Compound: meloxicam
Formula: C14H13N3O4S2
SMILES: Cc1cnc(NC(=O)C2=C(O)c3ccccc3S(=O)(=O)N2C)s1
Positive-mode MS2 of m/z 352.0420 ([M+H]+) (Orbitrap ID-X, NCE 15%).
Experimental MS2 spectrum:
M/Z = 115.0318; 141.0111; 184.0534; 352.0416
int = 100.0; 28.3; 4.7; 27.1
ion = C4H7N2S+; C5H5N2OS+; C7H10N3OS+; C14H14N3O4S2+
